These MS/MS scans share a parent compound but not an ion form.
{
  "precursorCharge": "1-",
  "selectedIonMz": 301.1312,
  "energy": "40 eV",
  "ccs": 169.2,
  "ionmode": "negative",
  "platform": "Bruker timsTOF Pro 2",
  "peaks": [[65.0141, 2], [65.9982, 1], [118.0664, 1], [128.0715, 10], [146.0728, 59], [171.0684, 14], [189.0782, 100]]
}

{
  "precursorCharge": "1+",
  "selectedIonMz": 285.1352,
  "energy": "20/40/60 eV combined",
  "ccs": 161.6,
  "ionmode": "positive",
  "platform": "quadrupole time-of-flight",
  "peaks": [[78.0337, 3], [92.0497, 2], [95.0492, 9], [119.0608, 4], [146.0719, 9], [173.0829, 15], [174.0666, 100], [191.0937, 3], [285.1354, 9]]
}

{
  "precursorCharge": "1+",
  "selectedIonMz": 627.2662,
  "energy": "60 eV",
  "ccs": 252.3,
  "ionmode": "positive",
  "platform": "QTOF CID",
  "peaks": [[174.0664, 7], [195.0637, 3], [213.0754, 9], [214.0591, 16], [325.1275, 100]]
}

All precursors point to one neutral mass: 302.1385 from 301.1312 as [M-H]-; 302.1385 from 285.1352 as [M+H-H2O]+; 302.1385 from 627.2662 as [2M+Na]+.
1. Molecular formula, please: C15H18N4O3
2. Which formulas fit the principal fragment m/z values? from the [2M+Na]+ precursor, 325.1275 C15H18N4NaO3+; 195.0637 C9H8N4Na+; 174.0664 C9H8N3O+
3. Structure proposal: Cc1cc(C)n2ncc(C(=O)NC3CCCC3C(=O)O)c2n1
